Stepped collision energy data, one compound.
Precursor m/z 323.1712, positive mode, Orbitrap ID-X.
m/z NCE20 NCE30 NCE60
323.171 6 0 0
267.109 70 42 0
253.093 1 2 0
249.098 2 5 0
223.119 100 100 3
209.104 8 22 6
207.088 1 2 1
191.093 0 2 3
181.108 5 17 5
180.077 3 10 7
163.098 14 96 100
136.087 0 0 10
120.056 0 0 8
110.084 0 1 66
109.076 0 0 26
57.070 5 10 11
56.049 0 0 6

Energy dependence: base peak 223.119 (C10H15N4O2+) at low CE -> 163.098 (C8H11N4+) at high CE.
In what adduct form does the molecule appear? [M+H]+. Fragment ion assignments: 267.109 C11H15N4O4+, 223.119 C10H15N4O2+, 209.104 C9H13N4O2+, 181.108 C8H13N4O+, 163.098 C8H11N4+, 110.084 C6H10N2+, 109.076 C6H9N2+, 57.070 C4H9+. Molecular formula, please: C15H22N4O4. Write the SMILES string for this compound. COC(=O)c1cncc(N2CCN(C(=O)OC(C)(C)C)CC2)n1.
